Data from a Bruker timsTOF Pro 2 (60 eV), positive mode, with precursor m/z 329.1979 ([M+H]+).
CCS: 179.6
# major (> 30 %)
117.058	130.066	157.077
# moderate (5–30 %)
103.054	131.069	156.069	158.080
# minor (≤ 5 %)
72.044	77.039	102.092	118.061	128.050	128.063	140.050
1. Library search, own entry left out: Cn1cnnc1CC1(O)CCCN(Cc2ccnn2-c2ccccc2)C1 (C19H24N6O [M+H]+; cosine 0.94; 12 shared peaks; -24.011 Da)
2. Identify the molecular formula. C18H24N4O2
3. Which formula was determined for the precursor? C18H25N4O2+
4. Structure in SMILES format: CC(C)(C)C(=O)NCCC(=O)NCc1ccccc1-n1cccn1
